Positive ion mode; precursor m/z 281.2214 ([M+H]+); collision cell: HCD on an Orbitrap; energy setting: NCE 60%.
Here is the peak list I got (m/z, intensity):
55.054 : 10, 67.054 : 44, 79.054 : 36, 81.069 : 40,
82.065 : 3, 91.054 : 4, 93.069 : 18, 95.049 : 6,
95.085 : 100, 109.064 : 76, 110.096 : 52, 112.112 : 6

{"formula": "C16H28N2O2", "smiles": "COC1CCC(CNC(=O)C2NCC23CCCC3)CC1"}
